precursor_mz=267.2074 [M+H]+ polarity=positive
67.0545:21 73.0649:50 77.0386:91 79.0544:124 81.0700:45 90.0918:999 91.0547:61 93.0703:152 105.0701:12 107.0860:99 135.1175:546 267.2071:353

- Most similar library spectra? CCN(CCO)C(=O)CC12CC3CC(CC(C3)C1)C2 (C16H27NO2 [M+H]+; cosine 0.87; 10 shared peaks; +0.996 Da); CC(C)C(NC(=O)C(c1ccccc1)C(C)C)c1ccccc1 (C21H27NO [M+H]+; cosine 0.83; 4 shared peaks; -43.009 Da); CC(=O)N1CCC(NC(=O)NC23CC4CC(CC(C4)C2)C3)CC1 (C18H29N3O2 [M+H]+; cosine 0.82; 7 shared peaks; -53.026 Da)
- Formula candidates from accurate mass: C8H26N8S (0.0 ppm), C15H26N2O2 (+2.6 ppm), C10H27ClN6 (+5.8 ppm); 5 CHNOPSFCl formulas within 10 ppm
- Proposed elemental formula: C15H26N2O2
- Which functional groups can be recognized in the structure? alcohol; urea
- Annotation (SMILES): CC(C)(CO)NC(=O)NC12CC3CC(CC(C3)C1)C2
- Instrument: Bruker timsTOF Pro 2
- Which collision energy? 20/40/60 eV combined
- CCS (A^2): 166.8
